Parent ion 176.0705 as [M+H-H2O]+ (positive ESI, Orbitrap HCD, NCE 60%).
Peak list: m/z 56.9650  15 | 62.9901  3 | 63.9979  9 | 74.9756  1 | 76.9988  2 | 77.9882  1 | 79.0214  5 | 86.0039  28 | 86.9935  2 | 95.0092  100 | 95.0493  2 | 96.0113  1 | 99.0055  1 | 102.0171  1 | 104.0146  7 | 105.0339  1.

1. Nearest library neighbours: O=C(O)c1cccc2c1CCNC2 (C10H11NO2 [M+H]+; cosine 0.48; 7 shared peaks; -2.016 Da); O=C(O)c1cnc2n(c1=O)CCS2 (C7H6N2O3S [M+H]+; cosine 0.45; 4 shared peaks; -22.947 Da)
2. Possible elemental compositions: C10H11NO3 (-0.5 ppm), C8H13F2NS (+0.6 ppm), C5H12ClN5O (+3.9 ppm)
3. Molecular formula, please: C10H11NO3
